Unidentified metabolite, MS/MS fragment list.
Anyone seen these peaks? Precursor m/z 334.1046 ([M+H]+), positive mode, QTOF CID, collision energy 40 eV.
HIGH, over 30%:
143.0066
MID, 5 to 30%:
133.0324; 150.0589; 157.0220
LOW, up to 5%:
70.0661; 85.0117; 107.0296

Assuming [M+H]+, what neutral mass results? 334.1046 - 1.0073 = 333.0973 Da.
Taking C15H21ClFNO2S from the 71 candidates at 10 ppm (+2.3 ppm error, RDBE 5).
Assigned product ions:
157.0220 C8H7ClF+, loss of C7H15NO2S
150.0589 C5H12NO2S+, loss of C10H10ClF
133.0324 C5H9O2S+, loss of C10H13ClFN
Substructure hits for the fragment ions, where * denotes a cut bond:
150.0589 *NC1CCCS(=O)(=O)C1
133.0324 *C1CCCS(=O)(=O)C1
Compound: c1cc(Cl)c(F)c(C(C)(C)CNC2CCCS(=O)(=O)C2)c1; Formula: C15H21ClFNO2S
Chiral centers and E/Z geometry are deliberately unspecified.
